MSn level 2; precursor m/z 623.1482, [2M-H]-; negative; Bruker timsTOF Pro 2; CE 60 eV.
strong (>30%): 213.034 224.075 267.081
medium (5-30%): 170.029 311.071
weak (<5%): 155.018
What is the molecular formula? C13H16N2O5S
Fragment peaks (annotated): 311.071 C13H15N2O5S-, 224.075 C11H14NO2S-, 170.029 C7H8NO2S-, 155.018 C7H7O2S-
Q: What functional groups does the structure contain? carboxylic acid, amide, sulfonamide, benzene ring, pyrrolidine
Propose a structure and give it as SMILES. Cc1ccc(S(=O)(=O)N2CCC(C(=O)O)C2)cc1C(N)=O
What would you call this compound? 1-(3-carbamoyl-4-methylbenzenesulfonyl)pyrrolidine-3-carboxylic acid
